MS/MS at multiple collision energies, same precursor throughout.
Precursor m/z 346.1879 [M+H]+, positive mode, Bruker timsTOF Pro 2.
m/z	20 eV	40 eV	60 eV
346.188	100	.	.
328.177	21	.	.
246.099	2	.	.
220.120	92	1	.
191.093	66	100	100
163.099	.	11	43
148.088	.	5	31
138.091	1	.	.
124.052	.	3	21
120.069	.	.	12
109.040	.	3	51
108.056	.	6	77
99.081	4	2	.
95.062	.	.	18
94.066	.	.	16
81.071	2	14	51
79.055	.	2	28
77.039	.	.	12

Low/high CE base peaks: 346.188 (C17H24N5O3+) / 191.093 (C9H11N4O+).
Fragments	328.177 C17H22N5O2+; 220.120 C10H14N5O+; 191.093 C9H11N4O+; 163.099 C8H11N4+; 148.088 C8H10N3+; 109.040 C5H5N2O+; 108.056 C5H6N3+; 95.062 C5H7N2+
Formula	C17H23N5O3
Smiles	Cn1cnc(-c2nnc(C3(C)CN(C(=O)C4CCC(C)(C)O4)C3)o2)c1
